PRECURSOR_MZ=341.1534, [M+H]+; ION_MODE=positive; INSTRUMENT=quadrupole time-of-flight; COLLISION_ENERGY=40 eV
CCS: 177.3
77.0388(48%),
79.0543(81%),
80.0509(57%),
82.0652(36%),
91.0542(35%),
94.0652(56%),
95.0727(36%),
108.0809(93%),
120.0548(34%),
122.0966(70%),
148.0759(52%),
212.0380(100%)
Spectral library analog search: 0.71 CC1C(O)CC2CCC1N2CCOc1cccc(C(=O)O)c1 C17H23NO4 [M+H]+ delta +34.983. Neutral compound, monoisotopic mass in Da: 340.1457. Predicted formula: C16H24N2O4S. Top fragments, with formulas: 212.0380 C9H10NO3S+; 148.0759 C9H10NO+; 122.0966 C8H12N+; 108.0809 C7H10N+; 94.0652 C6H8N+; 80.0509 C5H6N+; 79.0543 C6H7+; 77.0388 C6H5+. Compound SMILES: CN(C)S(=O)(=O)c1ccc(OCCN2CC3C(CO)C3C2)cc1.
